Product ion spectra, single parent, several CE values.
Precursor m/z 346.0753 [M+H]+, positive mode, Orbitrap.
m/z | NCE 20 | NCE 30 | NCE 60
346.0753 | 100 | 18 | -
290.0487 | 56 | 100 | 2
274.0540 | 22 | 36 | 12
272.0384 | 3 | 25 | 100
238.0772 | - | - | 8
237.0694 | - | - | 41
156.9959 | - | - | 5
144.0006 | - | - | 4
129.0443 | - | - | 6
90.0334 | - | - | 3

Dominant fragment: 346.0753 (C17H14ClFN3O2+) at low energy, 272.0384 (C14H8ClFN3+) at high energy.
fragments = 290.0487 C14H10ClFN3O+; 274.0540 C14H10ClFN3+; 272.0384 C14H8ClFN3+
formula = C17H13ClFN3O2
smiles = CCOC(=O)c1nc(Nc2ccc(F)c(Cl)c2)c2ccccc2n1
